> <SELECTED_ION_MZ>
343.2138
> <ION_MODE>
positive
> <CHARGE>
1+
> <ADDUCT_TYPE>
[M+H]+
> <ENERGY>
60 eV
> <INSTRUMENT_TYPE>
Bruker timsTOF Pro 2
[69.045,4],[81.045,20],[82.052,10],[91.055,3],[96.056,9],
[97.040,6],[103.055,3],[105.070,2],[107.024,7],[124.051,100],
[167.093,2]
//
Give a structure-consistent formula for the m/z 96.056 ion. C4H6N3+. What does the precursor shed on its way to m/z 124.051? C14H21NO. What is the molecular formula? C19H26N4O2. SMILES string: CCC(C)n1ncc(NC(=O)N2CCOCC2c2ccccc2)c1C.
